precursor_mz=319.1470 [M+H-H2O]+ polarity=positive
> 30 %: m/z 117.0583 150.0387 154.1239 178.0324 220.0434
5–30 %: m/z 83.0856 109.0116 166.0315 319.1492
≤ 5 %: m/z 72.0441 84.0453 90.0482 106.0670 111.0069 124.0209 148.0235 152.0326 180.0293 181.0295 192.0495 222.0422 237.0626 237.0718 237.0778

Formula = C17H24N2O3S
Smiles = CC(C)C(C)(O)CNC(=O)CCN1C(=O)CSc2ccccc21
Instrument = Bruker timsTOF Pro 2
Collision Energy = 20/40/60 eV combined
Ccs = 171.8
